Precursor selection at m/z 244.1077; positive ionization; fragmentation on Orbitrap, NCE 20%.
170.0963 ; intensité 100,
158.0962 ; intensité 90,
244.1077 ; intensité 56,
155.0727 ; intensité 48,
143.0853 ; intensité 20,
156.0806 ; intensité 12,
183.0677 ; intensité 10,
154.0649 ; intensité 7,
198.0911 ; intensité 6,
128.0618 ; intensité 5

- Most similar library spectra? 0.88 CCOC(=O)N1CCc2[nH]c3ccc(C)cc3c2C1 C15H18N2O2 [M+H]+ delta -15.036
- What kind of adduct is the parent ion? [M+H]+
- Calculate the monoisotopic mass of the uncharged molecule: 243.1008
- Give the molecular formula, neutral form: C13H13N3O2
- Annotation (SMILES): Cc1ccc(-n2nnc(C(=O)O)c2C2CC2)cc1
